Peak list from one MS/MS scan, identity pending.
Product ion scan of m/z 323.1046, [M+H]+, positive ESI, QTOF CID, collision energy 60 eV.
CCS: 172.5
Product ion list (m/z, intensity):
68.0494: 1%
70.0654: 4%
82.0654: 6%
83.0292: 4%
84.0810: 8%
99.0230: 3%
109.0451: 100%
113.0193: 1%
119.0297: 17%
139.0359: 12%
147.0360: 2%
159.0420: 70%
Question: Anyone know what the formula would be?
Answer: C13H17F3N2O2S
Question: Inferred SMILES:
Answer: NCC1CCCN1S(=O)(=O)c1cc(C(F)(F)F)ccc1C
